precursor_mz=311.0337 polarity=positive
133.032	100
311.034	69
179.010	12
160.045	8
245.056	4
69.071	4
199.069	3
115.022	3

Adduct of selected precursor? [M+H]+. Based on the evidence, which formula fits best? C10H12F2N2O3S2. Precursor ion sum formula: C10H13F2N2O3S2+. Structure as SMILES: O=S1(=O)CC(CCSc2nc(O)cc(C(F)F)n2)C1. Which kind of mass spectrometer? Bruker timsTOF Pro 2. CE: 20 eV. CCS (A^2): 161.9.
